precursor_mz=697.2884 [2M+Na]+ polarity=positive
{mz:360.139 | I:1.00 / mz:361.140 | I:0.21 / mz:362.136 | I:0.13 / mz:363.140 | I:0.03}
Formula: C13H27N3O3S2
Precursor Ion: C26H54N6NaO6S4+
Instrument: Bruker timsTOF Pro 2
Collision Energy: 20 eV
Ccs: 259.7
